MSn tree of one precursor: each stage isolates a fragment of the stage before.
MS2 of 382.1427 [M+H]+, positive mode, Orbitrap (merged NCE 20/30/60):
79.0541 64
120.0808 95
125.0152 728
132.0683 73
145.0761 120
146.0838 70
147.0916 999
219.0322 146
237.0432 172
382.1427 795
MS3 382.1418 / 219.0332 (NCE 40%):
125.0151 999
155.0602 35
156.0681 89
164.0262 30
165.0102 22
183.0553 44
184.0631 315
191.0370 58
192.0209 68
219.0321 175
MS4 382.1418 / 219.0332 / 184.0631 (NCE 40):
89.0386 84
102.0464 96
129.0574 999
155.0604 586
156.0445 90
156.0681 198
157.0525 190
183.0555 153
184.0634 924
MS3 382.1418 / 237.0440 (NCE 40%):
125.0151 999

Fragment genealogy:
C20H21ClN5O+, minus C9H13N3 gives C11H8ClN2O+, minus Cl gives C11H8N2O+
Candidate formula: C20H20ClN5O. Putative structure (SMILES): CN(C)c1ccc(C=NNC(=O)c2ccn(Cc3ccc(Cl)cc3)n2)cc1.
